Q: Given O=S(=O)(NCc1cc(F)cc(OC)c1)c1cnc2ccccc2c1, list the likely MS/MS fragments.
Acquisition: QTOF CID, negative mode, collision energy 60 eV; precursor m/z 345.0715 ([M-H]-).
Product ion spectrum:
<pre>
158.0063 36 "C9H4NS-"
147.0140 9
144.0452 8
136.0195 28
128.0509 100 "C9H6N-"
125.0406 13 "C7H6FO-"
111.0261 13 "C6H4FO-"
110.0177 60 "C6H3FO-"
</pre>
Ion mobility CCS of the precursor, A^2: 177.7
